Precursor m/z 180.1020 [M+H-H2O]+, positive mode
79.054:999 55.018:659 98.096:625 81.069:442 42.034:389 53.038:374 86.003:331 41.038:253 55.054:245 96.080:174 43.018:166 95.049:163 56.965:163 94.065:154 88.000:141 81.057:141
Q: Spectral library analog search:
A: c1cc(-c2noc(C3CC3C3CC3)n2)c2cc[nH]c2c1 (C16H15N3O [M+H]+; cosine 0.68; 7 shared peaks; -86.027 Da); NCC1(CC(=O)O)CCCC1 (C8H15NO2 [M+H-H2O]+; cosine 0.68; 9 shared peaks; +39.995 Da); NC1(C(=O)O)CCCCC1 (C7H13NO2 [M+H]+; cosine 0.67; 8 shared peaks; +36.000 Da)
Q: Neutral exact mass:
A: 197.1052
Q: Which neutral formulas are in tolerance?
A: C10H15NO3 (+0.5 ppm), C8H17F2NS (+1.6 ppm), C5H16ClN5O (+4.8 ppm)
Q: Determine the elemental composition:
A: C10H15NO3
Q: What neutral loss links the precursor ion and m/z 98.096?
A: C4H2O2
Q: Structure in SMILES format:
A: CC(C)(C)c1cnc(CCC(=O)O)o1
Q: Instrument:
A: Orbitrap ID-X
Q: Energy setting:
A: NCE 60
